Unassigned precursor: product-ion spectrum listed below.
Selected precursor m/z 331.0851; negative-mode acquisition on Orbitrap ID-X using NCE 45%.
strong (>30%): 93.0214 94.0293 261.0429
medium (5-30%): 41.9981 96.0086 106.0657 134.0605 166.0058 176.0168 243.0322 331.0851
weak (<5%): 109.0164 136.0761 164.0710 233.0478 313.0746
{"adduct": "[M-H]-", "neutral_mass": "332.0928", "formula": "C17H17ClN2O3", "rdbe": "10", "smiles": "Cc1ccc(Cl)cc1NC(=O)c1ccnc(OC2CCOC2)c1"}
